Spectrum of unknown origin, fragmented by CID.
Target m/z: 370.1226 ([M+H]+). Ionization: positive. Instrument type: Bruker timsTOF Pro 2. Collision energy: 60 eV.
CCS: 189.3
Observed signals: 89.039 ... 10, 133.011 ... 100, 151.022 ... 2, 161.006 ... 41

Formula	C19H19N3O3S
Smiles	c1cc2sccc2cc1C(=O)N1CCOC(C)C1c1nc(C2CC2)no1
